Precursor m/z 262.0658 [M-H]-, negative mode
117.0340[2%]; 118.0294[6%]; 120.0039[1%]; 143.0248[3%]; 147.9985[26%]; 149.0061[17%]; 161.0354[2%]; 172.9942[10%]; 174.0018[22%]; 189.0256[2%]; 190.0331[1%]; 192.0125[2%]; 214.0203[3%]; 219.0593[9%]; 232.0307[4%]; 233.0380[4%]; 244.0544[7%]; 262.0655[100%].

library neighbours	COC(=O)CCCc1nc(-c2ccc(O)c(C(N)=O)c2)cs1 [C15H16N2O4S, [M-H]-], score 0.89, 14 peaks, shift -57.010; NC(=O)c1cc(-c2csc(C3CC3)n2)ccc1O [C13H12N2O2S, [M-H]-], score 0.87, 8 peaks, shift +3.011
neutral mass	263.0728
formula	C12H13N3O2S
smiles	O=C(N)c1cc(-c2csc(CCN)n2)ccc1O
instrument	Bruker timsTOF Pro 2
collision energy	20/40/60 eV combined
ccs	164.2
